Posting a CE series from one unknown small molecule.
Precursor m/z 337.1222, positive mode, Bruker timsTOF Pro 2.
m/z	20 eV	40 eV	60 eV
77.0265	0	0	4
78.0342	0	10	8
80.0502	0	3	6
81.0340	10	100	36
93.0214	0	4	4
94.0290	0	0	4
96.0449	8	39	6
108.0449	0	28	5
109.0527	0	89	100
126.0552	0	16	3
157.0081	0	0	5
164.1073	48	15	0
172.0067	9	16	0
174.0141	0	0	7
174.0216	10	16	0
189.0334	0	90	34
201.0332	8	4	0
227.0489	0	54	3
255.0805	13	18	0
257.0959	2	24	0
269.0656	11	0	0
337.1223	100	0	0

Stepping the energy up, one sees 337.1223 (C16H21N2O4S+) lose its lead to 109.0527 (C6H7NO+).
How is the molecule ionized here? [M+H]+. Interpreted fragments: 257.0959 C11H17N2O3S+, 255.0805 C11H15N2O3S+, 227.0489 C9H11N2O3S+, 174.0216 C6H8NO3S+, 172.0067 C6H6NO3S+, 164.1073 C10H14NO+, 109.0527 C6H7NO+, 108.0449 C6H6NO+. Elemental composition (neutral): C16H20N2O4S. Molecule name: N-cyclopentyl-N-[(furan-2-yl)methyl]-6-methoxypyridine-3-sulfonamide. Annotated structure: COc1ccc(S(=O)(=O)N(Cc2ccco2)C2CCCC2)cn1.
